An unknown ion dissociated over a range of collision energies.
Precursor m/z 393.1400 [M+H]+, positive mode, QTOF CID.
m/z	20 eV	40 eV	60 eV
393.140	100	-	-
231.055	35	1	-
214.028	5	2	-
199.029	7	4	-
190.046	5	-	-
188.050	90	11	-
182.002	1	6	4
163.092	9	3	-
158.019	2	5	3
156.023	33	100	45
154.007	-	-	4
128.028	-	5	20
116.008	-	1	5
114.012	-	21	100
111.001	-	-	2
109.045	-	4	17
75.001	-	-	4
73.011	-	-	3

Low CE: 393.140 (C18H22FN4O3S+) most intense. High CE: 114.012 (C3H4N3S+) most intense.
Exercise: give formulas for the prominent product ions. 156.023 C5H6N3OS+, 128.028 C4H6N3S+, 114.012 C3H4N3S+, 109.045 C7H6F+
Neutral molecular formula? C18H21FN4O3S
In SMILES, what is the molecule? c1(NC(=O)NC2(c3ccc(F)cc3)CCCC2)nnc(CCC(=O)OC)s1
Molecule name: methyl 3-[5-({[1-(4-fluorophenyl)cyclopentyl]carbamoyl}amino)-1,3,4-thiadiazol-2-yl]propanoate
